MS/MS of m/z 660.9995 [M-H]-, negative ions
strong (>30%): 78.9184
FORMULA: C25H14BrF11N2O2
FRAGMENTS: 78.9184 Br-
DIAGNOSTIC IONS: 78.9184 = bromide
GROUPS: amide, benzene ring, trifluoromethyl, aryl fluoride, aryl bromide
SMILES: CN(C(=O)c1ccccc1)c1cccc(C(=O)Nc2c(Br)cc(C(F)(C(F)(F)F)C(F)(F)F)cc2C(F)(F)F)c1F
NAME: broflanilide
INSTRUMENT: Orbitrap ID-X
COLLISION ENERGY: NCE 60
